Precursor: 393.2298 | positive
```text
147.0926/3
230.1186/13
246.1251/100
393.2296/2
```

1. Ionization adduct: [M+H]+
2. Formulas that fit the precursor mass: C20H29FN4O3 (+0.4 ppm), C16H33F4N2O2P (+2.4 ppm), C23H28N4O2 (+3.3 ppm), C13H26F2N10O2 (+4.3 ppm); 54 CHNOPSFCl formulas within 10 ppm
3. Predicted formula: C23H28N4O2
4. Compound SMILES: Cc1ccc2c(c1)N(C(=O)CCC(=O)N1CCN(c3ccccn3)CC1)CCC2
5. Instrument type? Bruker timsTOF Pro 2
6. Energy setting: 20 eV
7. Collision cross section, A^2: 188.1
